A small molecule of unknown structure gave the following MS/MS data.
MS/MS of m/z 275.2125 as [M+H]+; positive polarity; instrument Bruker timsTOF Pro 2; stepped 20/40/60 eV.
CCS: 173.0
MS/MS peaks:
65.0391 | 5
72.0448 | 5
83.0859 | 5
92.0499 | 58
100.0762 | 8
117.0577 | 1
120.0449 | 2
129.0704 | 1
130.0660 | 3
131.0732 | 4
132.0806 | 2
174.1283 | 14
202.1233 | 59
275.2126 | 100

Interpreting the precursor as [M+H]+ gives M = 275.2125 - 1.0073, i.e. 274.2052 Da.
Against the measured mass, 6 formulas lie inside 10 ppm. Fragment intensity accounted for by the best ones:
C14H27FN2O2 -1.6 ppm, 11%
C17H26N2O +2.6 ppm, 99%
C10H23FN8 +8.2 ppm, 18%
C14H30N2OS -9.7 ppm, 11%
Fragment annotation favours C17H26N2O, with a +2.6 ppm error and RDBE of 6.
Main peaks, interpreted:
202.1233 C13H16NO+, loss of diethylamine (C4H11N)
174.1283 C12H16N+, loss of C5H11NO
131.0732 C9H9N+, loss of C8H18NO
130.0660 C9H8N+, loss of C8H19NO
100.0762 C5H10NO+, loss of C12H17N
92.0499 C6H6N+, loss of C11H21NO
83.0859 C6H11+, loss of C11H16N2O
72.0448 C3H6NO+, loss of C14H21N
65.0391 C5H5+, loss of C12H22N2O
Substructure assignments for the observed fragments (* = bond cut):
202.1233 *C(=O)c1cccc(NC2CCCCC2)c1
174.1283 *c1cccc(NC2CCCCC2)c1
100.0762 *C(=O)N(CC)CC
92.0499 *Nc1cccc(*)c1
The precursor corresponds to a C17H26N2O species with structure CCN(CC)C(=O)c1cccc(NC2CCCCC2)c1.
Isomeric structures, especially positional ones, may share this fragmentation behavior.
